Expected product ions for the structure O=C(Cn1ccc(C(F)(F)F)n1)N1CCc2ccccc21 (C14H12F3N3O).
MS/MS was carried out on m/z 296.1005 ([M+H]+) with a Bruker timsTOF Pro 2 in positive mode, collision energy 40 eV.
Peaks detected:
91.0546 4
99.0355 4
101.0199 10
102.0165 3
105.0705 8
115.0543 5
117.0576 16
118.0652 25
119.0733 35
120.0807 26
129.0258 4
130.0651 4
131.0726 3
132.0812 100
149.0325 77
158.0598 2
160.0759 4
203.0284 3
CCS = 163.9
